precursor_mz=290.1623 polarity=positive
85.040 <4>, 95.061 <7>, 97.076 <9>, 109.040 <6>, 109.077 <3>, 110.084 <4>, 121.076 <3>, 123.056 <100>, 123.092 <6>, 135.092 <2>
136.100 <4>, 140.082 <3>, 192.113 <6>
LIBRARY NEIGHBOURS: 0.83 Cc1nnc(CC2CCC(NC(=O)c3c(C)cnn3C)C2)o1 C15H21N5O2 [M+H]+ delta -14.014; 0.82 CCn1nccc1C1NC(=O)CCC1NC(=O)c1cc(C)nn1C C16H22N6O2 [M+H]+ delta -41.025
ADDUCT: [M+H]+
FORMULA: C14H19N5O2
SMILES: Cc1cnn(C)c1C(=O)NC1CCCC1Oc1cn[nH]c1
INSTRUMENT: Bruker timsTOF Pro 2
COLLISION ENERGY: 40 eV
